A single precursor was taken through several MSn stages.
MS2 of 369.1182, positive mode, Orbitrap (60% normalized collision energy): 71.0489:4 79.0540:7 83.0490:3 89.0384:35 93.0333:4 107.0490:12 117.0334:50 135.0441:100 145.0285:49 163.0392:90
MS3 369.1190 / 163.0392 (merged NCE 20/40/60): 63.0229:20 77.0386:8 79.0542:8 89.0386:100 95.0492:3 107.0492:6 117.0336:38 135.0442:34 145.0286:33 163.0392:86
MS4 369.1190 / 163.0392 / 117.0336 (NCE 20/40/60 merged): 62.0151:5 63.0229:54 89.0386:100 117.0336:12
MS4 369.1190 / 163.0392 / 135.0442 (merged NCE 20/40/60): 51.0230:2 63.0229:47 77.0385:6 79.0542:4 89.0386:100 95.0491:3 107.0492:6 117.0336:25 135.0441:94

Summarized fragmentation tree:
C17H21O9+, minus C8H14O6 gives C9H7O3+, minus CH2O2 gives C8H5O+
C17H21O9+, minus C8H14O6 gives C9H7O3+, minus CO gives C8H7O2+
ADDUCT	[M+H]+
FORMULA	C17H20O9
SMILES	COC(=O)C1(O)CC(O)C(O)C(OC(=O)C=Cc2ccc(O)c(O)c2)C1
NAME	Methyl chlorogenate
